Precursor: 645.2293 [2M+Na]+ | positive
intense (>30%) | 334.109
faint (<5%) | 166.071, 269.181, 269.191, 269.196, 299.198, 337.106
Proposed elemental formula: C15H21NO4S
MS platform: Bruker timsTOF Pro 2
Collision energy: 20/40/60 eV combined
Collision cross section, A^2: 256.8
